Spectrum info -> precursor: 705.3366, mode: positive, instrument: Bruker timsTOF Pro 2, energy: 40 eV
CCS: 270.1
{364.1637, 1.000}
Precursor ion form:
[2M+Na]+
What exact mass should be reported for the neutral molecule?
341.1739
Which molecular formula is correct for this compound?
C19H23N3O3
Exercise: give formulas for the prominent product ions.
364.1637 C19H23N3NaO3+
